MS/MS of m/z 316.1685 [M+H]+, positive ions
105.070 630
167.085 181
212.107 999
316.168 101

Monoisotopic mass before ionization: 315.1623. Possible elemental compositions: C13H27ClFNO4 (-0.1 ppm), C12H27FNO5P (+0.4 ppm), C22H21NO (-3.5 ppm), C14H28ClF2NS (+4.2 ppm); 16 CHNOPSFCl formulas within 5 ppm. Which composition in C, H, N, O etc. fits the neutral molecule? C22H21NO. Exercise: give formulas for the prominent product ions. 212.107 C14H14NO+; 167.085 C13H11+; 105.070 C8H9+. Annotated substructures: amide, benzene ring. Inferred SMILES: c1cc(CC(=O)NC(C)c2ccccc2)ccc1-c1ccccc1. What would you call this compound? 2-(biphenyl-4-yl)-N-(1-phenylethyl)acetamide. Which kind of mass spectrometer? Orbitrap ID-X. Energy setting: 20% (normalized).
